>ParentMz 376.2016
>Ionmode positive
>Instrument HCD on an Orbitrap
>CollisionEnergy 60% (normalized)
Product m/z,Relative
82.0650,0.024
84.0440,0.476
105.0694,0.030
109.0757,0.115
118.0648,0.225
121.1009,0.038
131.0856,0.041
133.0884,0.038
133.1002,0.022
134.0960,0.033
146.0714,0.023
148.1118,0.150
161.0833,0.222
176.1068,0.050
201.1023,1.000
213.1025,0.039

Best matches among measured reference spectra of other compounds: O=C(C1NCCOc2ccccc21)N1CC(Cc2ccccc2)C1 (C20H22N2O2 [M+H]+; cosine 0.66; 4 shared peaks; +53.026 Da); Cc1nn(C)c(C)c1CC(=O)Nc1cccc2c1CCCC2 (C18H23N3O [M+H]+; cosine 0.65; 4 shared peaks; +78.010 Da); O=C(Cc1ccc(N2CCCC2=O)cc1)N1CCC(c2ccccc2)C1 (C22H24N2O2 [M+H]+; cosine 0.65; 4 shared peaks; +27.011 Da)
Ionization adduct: [M+H]+
Give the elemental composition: C23H25N3O2
Give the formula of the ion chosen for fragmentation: C23H26N3O2+
Candidate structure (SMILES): Cc1ccc(-c2nc(C)cc(OCC(=O)Nc3c(C)cc(C)cc3C)n2)cc1
